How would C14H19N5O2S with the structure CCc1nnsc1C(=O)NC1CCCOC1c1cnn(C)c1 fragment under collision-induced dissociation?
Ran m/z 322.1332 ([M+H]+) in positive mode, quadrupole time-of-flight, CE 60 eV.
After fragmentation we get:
```
(68.0497, 8) <C4H6N+>
(83.0603, 11) <C4H7N2+>
(84.9746, 40)
(95.0611, 100) <C5H7N2+>
(109.0401, 24) <C5H5N2O+>
(109.0771, 13) <C6H9N2+>
(113.0064, 13)
(137.0714, 8) <C7H9N2O+>
```
CCS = 178.3
